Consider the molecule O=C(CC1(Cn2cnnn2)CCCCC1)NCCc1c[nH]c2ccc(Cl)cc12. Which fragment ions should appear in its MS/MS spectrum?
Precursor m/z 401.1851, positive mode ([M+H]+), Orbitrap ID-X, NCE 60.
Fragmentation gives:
178.0420, 100; 143.0730, 49; 95.0855, 49; 154.1226, 21; 67.0542, 10; 109.1012, 10; 119.0856, 8; 137.0962, 7; 93.0699, 6; 91.0543, 4; 112.1121, 3; 69.0698, 2
